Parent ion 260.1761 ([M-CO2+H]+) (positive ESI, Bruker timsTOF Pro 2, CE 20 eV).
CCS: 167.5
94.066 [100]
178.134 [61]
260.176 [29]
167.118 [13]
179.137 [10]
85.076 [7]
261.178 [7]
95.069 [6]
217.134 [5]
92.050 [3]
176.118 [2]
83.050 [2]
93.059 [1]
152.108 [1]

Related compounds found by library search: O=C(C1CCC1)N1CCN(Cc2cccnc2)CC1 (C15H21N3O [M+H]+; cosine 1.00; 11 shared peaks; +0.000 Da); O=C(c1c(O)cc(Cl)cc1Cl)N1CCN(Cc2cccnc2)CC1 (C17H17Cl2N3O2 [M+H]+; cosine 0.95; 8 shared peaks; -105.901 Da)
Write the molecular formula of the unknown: C16H21N3O3
Fragmentation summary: 178.134 C10H16N3+; 167.118 C9H15N2O+; 94.066 C6H8N+
Annotated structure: CC1CN(C(C)C(=O)N2CC(=O)Nc3ccccc32)CCO1
